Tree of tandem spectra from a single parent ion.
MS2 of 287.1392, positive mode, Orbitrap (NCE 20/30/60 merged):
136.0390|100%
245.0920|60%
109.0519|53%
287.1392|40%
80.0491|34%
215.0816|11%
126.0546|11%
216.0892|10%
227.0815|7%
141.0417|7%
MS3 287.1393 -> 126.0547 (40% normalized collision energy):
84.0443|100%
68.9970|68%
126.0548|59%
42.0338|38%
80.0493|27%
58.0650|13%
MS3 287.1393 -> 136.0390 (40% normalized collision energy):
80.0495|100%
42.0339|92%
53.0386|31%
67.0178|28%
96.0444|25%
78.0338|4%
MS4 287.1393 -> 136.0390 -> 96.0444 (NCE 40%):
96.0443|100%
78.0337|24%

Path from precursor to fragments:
C16H19N2O3+ -(C9H13NO)-> C7H6NO2+ -(C2O)-> C5H6NO+
- What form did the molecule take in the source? [M+H]+
- Formula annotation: C16H18N2O3
- Molecular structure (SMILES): CC(C)Oc1ccccc1NC(=O)c1ccn(C)c(=O)c1
